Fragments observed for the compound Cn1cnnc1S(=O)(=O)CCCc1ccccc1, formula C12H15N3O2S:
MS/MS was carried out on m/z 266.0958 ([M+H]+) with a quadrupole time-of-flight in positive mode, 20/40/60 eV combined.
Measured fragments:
{"data": [[266.0970, 77, "C12H16N3O2S+"], [202.1352, 3], [174.1030, 4], [148.0182, 12], [130.0078, 4, "C3H4N3OS+"], [119.0863, 4, "C9H11+"], [91.0549, 100, "C7H7+"], [84.0563, 16, "C3H6N3+"]]}
